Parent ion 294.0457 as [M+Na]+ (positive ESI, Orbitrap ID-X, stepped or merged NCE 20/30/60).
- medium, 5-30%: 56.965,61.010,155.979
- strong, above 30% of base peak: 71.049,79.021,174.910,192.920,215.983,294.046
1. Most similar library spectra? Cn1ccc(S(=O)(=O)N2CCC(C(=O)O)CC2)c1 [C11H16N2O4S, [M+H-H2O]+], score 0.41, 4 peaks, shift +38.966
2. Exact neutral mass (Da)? 271.0569
3. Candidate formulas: C10H19Cl2NOS (+0.1 ppm), C11H8F3N3O2 (-1.4 ppm), C12H12F2NO2P (-3.3 ppm), C7H15FN3O3PS (+3.3 ppm), C13H12ClF2NO (-3.9 ppm); 16 CHNOPSFCl formulas within 5 ppm
4. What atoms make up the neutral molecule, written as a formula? C11H8F3N3O2
5. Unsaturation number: 8
6. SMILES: O=C(O)c1cc2nc(C3CC3)cc(C(F)(F)F)n2n1
